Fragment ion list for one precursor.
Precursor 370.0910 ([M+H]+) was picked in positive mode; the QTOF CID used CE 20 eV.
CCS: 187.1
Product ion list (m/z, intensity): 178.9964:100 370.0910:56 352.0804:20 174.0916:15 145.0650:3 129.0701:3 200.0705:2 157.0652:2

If [M+H]+ is correct, the neutral compound is 370.0910 - 1.0073 = 369.0837 Da.
The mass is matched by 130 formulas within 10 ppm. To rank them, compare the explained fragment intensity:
C13H16N5O6P -0.3 ppm, 100%
C20H16FNO3S +0.6 ppm, 100%
C19H15NO7 -3.1 ppm, 100%
The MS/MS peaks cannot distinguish C20H16FNO3S from C19H15NO7. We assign C20H16FNO3S (+0.6 ppm error, RDBE 13).
Annotated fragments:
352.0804 C20H15FNO2S+, loss of water (H2O)
178.9964 C9H4FOS+, loss of C11H13NO2
174.0916 C11H12NO+, loss of C9H5FO2S
145.0650 C10H9O+, loss of C10H8FNO2S
Here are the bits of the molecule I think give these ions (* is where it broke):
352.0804 *C(=O)C1CN(C(=O)c2cc3cc(F)ccc3s2)CC1c1ccccc1
178.9964 *C(=O)c1cc2cc(F)ccc2s1
Identity: (3S,4R)-1-(5-fluoro-1-benzothiophene-2-carbonyl)-4-phenylpyrrolidine-3-carboxylic acid, C20H16FNO3S, structure O=C(O)C1CN(C(=O)c2cc3cc(F)ccc3s2)CC1c1ccccc1.
